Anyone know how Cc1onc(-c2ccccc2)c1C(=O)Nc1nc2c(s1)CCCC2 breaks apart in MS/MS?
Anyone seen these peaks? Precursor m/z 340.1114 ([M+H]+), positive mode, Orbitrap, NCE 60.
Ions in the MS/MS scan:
43.0176 58
77.0383 42 [C6H5+]
95.0488 45
116.0492 90 [C8H6N+]
144.0441 1000 [C9H6NO+]
155.0635 96 [C7H11N2S+]
